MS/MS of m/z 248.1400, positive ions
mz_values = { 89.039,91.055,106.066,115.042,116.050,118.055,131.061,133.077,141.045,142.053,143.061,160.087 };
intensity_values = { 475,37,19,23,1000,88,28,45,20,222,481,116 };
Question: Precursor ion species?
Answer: [M+H]+
Question: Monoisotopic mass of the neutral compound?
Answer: 247.1321
Question: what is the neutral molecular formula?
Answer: C13H17N3O2
Question: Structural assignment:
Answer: Cc1cccc2c(NC(C)(CO)CO)ncnc12
Question: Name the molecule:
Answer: 2-methyl-2-[(8-methylquinazolin-4-yl)amino]propane-1,3-diol
Question: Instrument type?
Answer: Bruker timsTOF Pro 2
Question: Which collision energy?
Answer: 60 eV
Question: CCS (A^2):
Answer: 157.1
